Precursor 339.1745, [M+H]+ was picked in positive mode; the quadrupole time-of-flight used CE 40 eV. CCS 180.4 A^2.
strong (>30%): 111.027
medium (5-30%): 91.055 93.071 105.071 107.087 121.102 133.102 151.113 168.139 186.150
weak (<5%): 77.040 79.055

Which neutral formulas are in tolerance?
C25H22O (+0.5 ppm), C17H26N2O3S (+2.4 ppm), C16H28ClFO4 (+3.6 ppm), C14H25ClF2N4O (-3.8 ppm), C19H24F2O3 (-6.3 ppm); 43 CHNOPSFCl formulas within 10 ppm
Elemental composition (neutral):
C17H26N2O3S
Exercise: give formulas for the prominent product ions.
168.139 C10H18NO+, 151.113 C10H15O+, 111.027 C6H7S+, 107.087 C8H11+, 105.071 C8H9+
Report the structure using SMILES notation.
Cc1cscc1CNC(=O)NCC1CCC2(CCOCC2)C1O
Which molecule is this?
1-({1-hydroxy-8-oxaspiro[4.5]decan-2-yl}methyl)-3-[(4-methylthiophen-3-yl)methyl]urea
